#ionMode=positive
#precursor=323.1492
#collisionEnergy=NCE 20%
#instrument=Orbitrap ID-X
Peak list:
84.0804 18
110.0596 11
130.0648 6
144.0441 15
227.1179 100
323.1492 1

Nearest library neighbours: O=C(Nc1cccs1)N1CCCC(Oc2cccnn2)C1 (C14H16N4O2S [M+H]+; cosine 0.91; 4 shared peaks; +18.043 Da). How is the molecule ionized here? [M+H]+. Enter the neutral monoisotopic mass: 322.1430. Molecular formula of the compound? C18H18N4O2. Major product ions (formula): 227.1179 C14H15N2O+, 144.0441 C9H6NO+, 84.0804 C5H10N+. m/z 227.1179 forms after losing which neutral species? C4H4N2O. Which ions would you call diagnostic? 84.0804 = tetrahydropyridinium (piperidine type). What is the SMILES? O=C(c1cc2ccccc2[nH]1)N1CCCC(Oc2cnccn2)C1.
